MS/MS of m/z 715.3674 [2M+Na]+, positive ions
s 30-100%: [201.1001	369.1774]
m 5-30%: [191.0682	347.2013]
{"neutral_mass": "346.1893", "formula": "C19H26N2O4", "smiles": "CC(C)NC(=O)c1ccc(NC(=O)CC2(C(=O)O)CCCCC2)cc1", "instrument": "Bruker timsTOF Pro 2", "collision_energy": "60 eV", "ccs": "271.9"}
